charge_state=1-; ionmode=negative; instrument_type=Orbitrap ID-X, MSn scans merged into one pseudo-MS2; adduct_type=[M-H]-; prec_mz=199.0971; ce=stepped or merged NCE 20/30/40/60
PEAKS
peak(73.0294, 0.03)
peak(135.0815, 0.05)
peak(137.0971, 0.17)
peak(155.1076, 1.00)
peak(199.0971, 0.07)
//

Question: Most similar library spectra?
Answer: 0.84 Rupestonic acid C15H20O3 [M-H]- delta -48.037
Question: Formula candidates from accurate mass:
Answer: C10H16O4 (-2.4 ppm), C11H17FS (+4.4 ppm)
Question: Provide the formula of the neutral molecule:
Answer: C10H16O4
Question: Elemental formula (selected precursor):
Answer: C10H15O4-
Question: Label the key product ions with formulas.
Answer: 155.1076 C9H15O2-; 137.0971 C9H13O-; 135.0815 C9H11O-
Question: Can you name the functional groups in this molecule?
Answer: carboxylic acid
Question: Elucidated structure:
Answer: C(C=CCC(C)C(=O)O)C(C)C(=O)O
